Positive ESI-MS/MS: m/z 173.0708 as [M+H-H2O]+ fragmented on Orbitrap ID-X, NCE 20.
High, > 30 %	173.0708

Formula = C10H10N2O2
Smiles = Cc1cc(C)n2ccc(C(=O)O)c2n1
